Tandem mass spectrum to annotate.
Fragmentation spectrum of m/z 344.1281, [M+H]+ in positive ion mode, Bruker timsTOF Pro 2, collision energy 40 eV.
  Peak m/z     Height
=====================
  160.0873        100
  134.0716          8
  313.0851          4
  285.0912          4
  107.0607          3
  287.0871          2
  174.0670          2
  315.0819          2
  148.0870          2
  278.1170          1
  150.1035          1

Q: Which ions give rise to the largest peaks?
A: 313.0851 C16H14ClN4O+; 285.0912 C15H14ClN4+; 160.0873 C9H10N3+; 134.0716 C7H8N3+
Q: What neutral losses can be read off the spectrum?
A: CH5N (methylamine) to 313.0851
Q: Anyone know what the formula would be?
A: C17H18ClN5O
Q: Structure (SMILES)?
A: CNC(=O)c1cc(Cl)ccc1NCc1cn2c(C)cc(C)nc2n1
